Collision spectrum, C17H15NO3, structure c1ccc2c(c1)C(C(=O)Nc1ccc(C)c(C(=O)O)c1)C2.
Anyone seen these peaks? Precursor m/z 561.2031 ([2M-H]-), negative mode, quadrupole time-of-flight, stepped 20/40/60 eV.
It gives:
m/z 106.0662 ... 32 <C7H8N->; 130.0429 ... 82 <C9H6O->; 196.0779 ... 24; 206.0979 ... 36 <C15H12N->; 208.1133 ... 37 <C15H14N->; 218.0964 ... 57 <C16H12N->; 221.0849 ... 22 <C15H11NO->; 234.0918 ... 46 <C16H12NO->; 236.1080 ... 360 <C16H14NO->; 280.0984 ... 1000 <C17H14NO3->
